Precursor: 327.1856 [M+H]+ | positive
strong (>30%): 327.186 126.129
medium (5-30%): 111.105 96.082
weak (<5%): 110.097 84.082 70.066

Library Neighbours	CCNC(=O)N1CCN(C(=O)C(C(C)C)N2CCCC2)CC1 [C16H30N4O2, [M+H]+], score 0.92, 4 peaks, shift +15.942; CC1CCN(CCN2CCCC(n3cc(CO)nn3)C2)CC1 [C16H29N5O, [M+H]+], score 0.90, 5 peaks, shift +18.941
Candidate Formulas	C15H26N4O2S (+2.1 ppm), C22H27Cl (-5.5 ppm), C17H27ClN2O2 (+6.8 ppm); 30 CHNOPSFCl formulas within 10 ppm
Formula	C15H26N4O2S
Diagnostic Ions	70.066 = pyrrolinium (proline/pyrrolidine immonium)
Smiles	C1CCn2c(S(=O)(=O)N(C)C(C)(C)CN3CCCC3)cnc21
Instrument	Bruker timsTOF Pro 2
Collision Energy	stepped 20/40/60 eV
Ccs	170.4
